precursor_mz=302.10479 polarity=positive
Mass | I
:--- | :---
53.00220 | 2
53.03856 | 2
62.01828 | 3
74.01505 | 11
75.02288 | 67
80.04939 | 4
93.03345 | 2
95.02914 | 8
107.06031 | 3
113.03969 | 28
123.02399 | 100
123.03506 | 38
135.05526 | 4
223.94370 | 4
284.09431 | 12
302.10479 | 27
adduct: [M+H]+
neutral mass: 301.0975
candidate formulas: C14H12FN5O2 (0.0 ppm), C9H13ClFN9 (+2.9 ppm), C8H18Cl2FN7 (-3.2 ppm); 16 CHNOPSFCl formulas within 5 ppm
formula: C14H12FN5O2
precursor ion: C14H13FN5O2+
groups: amide, benzene ring, pyrimidine, aryl fluoride
smiles: Cc1nc2nc(NC(=O)c3ccccc3F)[nH]n2c(=O)c1C
instrument: Orbitrap ID-X, MSn scans merged into one pseudo-MS2
collision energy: merged NCE 20/30/40/60
